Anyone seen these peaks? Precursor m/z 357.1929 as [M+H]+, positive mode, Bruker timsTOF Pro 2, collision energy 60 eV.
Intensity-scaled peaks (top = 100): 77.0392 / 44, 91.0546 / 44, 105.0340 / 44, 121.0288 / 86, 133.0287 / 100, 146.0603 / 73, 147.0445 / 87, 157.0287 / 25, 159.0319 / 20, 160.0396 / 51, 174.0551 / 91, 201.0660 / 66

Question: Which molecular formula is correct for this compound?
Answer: C19H24N4O3
Question: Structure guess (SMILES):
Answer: Cn1cc(Oc2ccccc2C(=O)NCC2CN(C3CC3)CCO2)cn1
